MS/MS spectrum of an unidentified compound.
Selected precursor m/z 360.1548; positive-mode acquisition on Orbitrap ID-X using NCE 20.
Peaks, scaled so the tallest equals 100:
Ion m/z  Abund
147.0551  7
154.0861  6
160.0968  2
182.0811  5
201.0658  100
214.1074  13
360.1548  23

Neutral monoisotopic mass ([M+H]+): 360.1548 - 1.0073 = 359.1475 Da
Accurate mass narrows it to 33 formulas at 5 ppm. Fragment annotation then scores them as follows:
C12H22N7O4P +1.2 ppm, 25%
C18H21N3O5 -1.7 ppm, 100%
C10H23ClFN7O4 -2.5 ppm, 76%
C11H18FN9O4 +2.6 ppm, 25%
In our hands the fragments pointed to C18H21N3O5: -1.7 ppm, RDBE 10.
Breaking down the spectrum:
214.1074 C10H16NO4+, loss of C8H6N2O
201.0658 C11H9N2O2+, loss of C7H13NO3
182.0811 C9H12NO3+, loss of C9H10N2O2
154.0861 C8H12NO2+, loss of C10H10N2O3
147.0551 C8H7N2O+, loss of C10H15NO4
Fragment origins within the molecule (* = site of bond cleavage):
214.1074 *CCC(=O)N1CC(OC)CC1C(=O)OC
201.0658 *C(=O)CCn1cnc2ccccc2c1=O
154.0861 *CCC(=O)N1CC(OC)CC1*
147.0551 *n1cnc2ccccc2c1=O
Pretty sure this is COC(=O)C1CC(OC)CN1C(=O)CCn1cnc2ccccc2c1=O - formula checks out as C18H21N3O5.
